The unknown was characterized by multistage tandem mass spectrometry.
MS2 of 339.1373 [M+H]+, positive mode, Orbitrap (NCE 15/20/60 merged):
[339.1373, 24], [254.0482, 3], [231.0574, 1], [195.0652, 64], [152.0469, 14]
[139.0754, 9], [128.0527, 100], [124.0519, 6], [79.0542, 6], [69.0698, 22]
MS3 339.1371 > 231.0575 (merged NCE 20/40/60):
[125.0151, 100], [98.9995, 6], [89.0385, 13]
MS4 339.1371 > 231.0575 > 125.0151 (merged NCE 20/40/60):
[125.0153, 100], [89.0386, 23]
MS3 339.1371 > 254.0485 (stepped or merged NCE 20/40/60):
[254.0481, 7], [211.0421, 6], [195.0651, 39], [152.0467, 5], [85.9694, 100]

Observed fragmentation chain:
C16H23N2O4S+ -(C4H12O3)-> C12H11N2OS+
C16H23N2O4S+ -(C5H11N)-> C11H12NO4S+
Proposed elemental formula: C16H22N2O4S
Structure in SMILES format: c1(OC)cc(C(=O)NC(=S)N2CCCCC2)cc(OC)c1OC
Name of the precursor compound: 3,4,5-trimethoxy-N-(1-piperidinylcarbothioyl)benzamide
